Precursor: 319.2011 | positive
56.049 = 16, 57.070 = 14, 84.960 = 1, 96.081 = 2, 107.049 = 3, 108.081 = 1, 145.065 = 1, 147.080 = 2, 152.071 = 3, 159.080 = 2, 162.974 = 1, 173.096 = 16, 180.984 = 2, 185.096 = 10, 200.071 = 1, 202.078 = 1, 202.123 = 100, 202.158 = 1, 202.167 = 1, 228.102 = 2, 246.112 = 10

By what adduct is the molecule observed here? [M+H]+
Identify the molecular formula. C18H26N2O3
Elemental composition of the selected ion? C18H27N2O3+
Indicative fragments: 57.070 = butyl cation
Predicted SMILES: CC(C)(C)OC(=O)N1CCC2(CC1)CC(N)c1ccccc1O2
Instrument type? Orbitrap ID-X
Collision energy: 30% (normalized)
